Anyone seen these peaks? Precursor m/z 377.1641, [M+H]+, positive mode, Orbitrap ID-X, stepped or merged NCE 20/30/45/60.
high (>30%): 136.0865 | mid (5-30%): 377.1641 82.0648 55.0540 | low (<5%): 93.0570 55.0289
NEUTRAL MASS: 376.1572
PRECURSOR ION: C16H19F2N8O+
FRAGMENTS: 136.0865 C7H10N3+, 55.0540 C4H7+
FORMULA: C16H18F2N8O
RDBE: 11
GROUPS: amide; pyrazole
SMILES: C1CCc2nnc(Cn3cc(NC(=O)c4ccnn4CC(F)F)cn3)n2C1
